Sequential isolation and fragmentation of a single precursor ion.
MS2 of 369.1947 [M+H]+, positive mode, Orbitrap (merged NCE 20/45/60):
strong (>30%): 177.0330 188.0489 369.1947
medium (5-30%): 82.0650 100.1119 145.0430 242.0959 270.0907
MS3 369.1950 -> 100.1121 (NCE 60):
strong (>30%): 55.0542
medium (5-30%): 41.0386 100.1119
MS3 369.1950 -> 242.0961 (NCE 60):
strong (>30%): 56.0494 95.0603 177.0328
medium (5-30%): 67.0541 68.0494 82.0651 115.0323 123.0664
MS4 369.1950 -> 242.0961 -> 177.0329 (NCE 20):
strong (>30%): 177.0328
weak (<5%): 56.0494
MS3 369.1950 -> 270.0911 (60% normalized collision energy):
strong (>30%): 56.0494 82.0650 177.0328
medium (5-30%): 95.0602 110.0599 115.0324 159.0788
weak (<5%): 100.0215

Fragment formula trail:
C17H29N4O3S+ -(C11H15N3O3S)-> C6H14N+
C17H29N4O3S+ -(C7H13NO)-> C10H16N3O2S+
C17H29N4O3S+ -(C6H13N)-> C11H16N3O3S+
1. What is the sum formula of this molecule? C17H28N4O3S
2. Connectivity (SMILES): CCn1cnc(S(=O)(=O)N2CCC(C(=O)N3CCC(C)CC3)CC2)c1
